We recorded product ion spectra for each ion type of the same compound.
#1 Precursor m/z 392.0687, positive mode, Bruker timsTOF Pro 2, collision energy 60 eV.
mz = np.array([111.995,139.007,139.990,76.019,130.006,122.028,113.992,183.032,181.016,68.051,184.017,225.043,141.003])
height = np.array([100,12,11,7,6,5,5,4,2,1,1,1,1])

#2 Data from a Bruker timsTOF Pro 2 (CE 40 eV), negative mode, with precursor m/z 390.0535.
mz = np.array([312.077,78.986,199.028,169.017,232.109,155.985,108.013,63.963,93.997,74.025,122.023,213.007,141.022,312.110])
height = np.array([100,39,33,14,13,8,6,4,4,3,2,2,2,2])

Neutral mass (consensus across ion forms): 391.0614 from 392.0687 as [M+H]+, 391.0608 from 390.0535 as [M-H]-
formula	C14H18ClN3O6S
fragments	from the [M+H]+ precursor, 183.032 C8H8ClN2O+; 139.990 C6H3ClNO+; 122.028 C3H8NO2S+; 111.995 C5H3ClN+; 76.019 C5H2N+
smiles	CS(=O)(=O)N(CC(=O)O)CC1CN(C(=O)c2ccc(Cl)cn2)CCO1
